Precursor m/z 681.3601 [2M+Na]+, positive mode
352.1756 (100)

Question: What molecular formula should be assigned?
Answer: C17H23N5O2
Question: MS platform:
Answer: Bruker timsTOF Pro 2
Question: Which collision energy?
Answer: 20/40/60 eV combined
Question: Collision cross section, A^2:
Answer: 250.2
